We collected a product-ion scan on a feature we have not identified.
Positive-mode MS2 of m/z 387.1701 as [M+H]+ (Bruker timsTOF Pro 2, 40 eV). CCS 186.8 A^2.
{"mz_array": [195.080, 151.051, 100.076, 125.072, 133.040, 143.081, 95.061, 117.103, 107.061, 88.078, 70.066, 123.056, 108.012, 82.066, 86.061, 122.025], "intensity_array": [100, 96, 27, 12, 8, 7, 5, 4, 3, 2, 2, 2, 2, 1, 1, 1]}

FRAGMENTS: 151.051 C7H7N2O2+; 125.072 C6H9N2O+; 100.076 C5H10NO+
FORMULA: C16H26N4O5S
GROUPS: sulfonamide, urea, pyridine, morpholine
NAME: 3-(methanesulfonamidomethyl)-N-[5-methyl-2-(propan-2-yloxy)pyridin-3-yl]morpholine-4-carboxamide
SMILES: Cc1cnc(OC(C)C)c(NC(=O)N2CCOCC2CNS(C)(=O)=O)c1
